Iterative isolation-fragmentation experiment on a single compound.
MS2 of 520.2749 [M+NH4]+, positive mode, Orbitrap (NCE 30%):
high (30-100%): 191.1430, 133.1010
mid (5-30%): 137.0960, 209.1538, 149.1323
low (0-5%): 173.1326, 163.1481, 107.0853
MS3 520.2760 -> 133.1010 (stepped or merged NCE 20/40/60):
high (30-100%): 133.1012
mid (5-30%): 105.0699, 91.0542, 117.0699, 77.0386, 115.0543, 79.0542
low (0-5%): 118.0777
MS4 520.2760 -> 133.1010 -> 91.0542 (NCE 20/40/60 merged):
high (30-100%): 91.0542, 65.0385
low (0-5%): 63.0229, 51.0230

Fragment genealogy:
C24H42NO11+ -(C14H29NO11)-> C10H13+ -(C3H6)-> C7H7+
FORMULA	C24H38O11
CLASS	Lipids and lipid-like molecules > Fatty Acyls > Fatty acyl glycosides
NP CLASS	Terpenoids; Apocarotenoids
NAME	Salvionoside B
SMILES	CC1=CC(=O)CC(C)(C)C1C=CC(C)OC1OC(CO)C(O)C(O)C1OC1OCC(O)(CO)C1O
